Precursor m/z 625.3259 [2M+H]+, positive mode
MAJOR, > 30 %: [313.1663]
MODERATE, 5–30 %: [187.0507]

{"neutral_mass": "312.1586", "formula": "C17H20N4O2", "smiles": "Cc1ccn2c(=O)c(C(=O)N3C4CCNCC3CC4)cnc2c1", "instrument": "Bruker timsTOF Pro 2", "collision_energy": "40 eV", "ccs": "241.7"}
